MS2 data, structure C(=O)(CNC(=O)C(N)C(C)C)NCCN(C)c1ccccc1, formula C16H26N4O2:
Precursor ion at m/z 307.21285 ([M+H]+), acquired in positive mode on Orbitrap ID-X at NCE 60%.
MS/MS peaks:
72.04405 / 1000 C3H6NO+
72.08042 / 965 C4H10N+
101.07056 / 921 C4H9N2O+
55.05400 / 360 C4H7+
134.09605 / 117 C9H12N+
44.04932 / 58 C2H6N+
132.08043 / 31 C9H10N+
57.05705 / 25 C3H7N+
56.04930 / 24 C3H6N+
